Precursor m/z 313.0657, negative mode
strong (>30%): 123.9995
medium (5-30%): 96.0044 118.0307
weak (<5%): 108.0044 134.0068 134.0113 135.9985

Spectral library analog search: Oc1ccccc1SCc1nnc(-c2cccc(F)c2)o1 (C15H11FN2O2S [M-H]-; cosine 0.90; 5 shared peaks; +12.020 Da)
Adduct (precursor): [M-H]-
Formulas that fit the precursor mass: C9H20ClN4O2PS (-1.1 ppm), C16H14N2O3S (+1.5 ppm), C14H16FO5P (+3.3 ppm), C11H20FO5PS (-7.4 ppm); 66 CHNOPSFCl formulas within 10 ppm
Elemental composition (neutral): C16H14N2O3S
Peak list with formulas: 123.9995 C6H4OS-, 96.0044 C5H4S-
Translate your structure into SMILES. COc1ccccc1-c1nnc(CSc2ccccc2O)o1
MS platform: Bruker timsTOF Pro 2
Energy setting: 60 eV
Collision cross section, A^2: 169.5
